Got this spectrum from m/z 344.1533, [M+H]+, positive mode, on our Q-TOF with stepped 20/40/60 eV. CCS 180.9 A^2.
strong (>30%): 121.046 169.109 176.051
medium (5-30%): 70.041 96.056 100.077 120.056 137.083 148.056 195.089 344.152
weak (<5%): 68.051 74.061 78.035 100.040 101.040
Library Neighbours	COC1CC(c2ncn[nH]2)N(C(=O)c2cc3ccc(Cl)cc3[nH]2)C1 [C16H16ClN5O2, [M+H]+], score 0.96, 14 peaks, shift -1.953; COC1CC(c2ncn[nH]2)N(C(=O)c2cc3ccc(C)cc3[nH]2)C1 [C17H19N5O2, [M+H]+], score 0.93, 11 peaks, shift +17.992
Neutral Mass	343.1445
Formula	C17H18FN5O2
Precursor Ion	C17H19FN5O2+
Groups	amide; methoxy; benzene ring; indole; pyrrolidine; aryl fluoride
Smiles	C1C(OC)CN(C(=O)c2cc3c(C)cc(F)cc3[nH]2)C1c1ncn[nH]1
